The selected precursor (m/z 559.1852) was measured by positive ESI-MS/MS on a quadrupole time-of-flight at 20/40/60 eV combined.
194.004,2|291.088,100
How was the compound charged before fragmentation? [2M+Na]+. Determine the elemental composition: C13H17ClN2O2.
